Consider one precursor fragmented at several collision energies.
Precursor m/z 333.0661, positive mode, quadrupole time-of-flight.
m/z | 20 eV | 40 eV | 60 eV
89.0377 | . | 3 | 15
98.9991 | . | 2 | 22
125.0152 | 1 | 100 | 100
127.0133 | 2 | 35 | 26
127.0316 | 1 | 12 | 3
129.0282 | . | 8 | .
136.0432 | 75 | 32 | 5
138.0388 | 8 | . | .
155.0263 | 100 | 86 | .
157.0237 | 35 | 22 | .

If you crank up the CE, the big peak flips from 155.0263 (C8H8ClO+) to 125.0152 (C7H6Cl+).
adduct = [M+H]+
fragments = 155.0263 C8H8ClO+, 136.0432 C4H10NO2S+, 127.0316 C7H8Cl+, 125.0152 C7H6Cl+, 98.9991 C5H4Cl+, 89.0377 C7H5+
formula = C13H17ClN2O4S
smiles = COc1ccc(Cl)cc1CNC(=O)NC1CCS(=O)(=O)C1
